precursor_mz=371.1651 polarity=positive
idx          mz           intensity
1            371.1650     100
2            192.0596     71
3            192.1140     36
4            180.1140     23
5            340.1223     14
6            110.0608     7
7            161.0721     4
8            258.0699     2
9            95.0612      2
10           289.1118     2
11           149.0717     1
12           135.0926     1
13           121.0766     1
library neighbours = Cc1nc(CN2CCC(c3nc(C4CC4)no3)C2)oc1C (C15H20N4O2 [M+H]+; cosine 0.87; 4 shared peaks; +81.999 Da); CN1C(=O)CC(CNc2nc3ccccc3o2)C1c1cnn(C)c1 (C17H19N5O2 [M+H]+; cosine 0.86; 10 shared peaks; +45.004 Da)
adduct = [M+H]+
neutral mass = 370.1576
candidate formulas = C18H22N6OS (+0.7 ppm), C25H22O3 (+2.5 ppm), C15H23ClF4N4 (+8.3 ppm); 84 CHNOPSFCl formulas within 10 ppm
formula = C18H22N6OS
fragments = 192.1140 C10H14N3O+, 192.0596 C9H10N3S+, 180.1140 C9H14N3O+
smiles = CCc1cc2c(NCC3CC(=O)N(C)C3c3cnn(C)c3)ncnc2s1
instrument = Bruker timsTOF Pro 2
collision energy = 20 eV
ccs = 190.7
